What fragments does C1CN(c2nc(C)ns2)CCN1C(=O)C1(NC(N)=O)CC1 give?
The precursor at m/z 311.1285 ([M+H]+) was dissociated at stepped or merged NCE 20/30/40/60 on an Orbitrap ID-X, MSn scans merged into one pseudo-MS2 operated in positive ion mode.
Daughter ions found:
Peak m/z | Int.
42.0338 | 74
56.0494 | 302
70.0650 | 64
74.0058 | 65
99.0552 | 219
101.0167 | 101
117.0480 | 73
127.0323 | 90
127.0502 | 268
142.0433 | 127
185.0856 | 999
268.1229 | 105
